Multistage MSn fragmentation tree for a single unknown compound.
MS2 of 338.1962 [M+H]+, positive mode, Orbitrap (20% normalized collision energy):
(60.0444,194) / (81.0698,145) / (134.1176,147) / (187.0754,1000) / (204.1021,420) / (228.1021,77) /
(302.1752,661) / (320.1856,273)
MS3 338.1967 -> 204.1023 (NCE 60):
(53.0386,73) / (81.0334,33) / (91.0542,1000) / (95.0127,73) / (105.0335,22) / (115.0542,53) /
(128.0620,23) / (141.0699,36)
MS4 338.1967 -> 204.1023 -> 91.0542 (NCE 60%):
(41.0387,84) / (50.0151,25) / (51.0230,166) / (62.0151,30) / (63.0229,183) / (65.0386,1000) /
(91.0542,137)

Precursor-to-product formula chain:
C18H28NO5+ -(C6H14O3)-> C12H14NO2+ -(C5H7NO2)-> C7H7+
Q: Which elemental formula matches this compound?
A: C18H27NO5
Q: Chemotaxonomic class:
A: Benzenoids > Benzene and substituted derivatives
Q: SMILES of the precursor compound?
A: CC(C)(O)CC(CO)NC(=O)CC(O)CC(=O)Cc1ccccc1
